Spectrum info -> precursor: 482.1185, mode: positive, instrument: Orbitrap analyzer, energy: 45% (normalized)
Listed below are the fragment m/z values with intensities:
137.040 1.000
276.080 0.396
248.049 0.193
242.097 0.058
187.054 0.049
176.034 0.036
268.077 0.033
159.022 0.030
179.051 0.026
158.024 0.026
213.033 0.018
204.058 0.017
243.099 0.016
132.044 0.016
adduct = [M+H]+
formula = C24H20FN3O5S
smiles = CCOC(=O)c1sc(N2C(=O)C(=O)C(=C(O)c3ccc(C)c(F)c3)C2c2cccnc2)nc1C
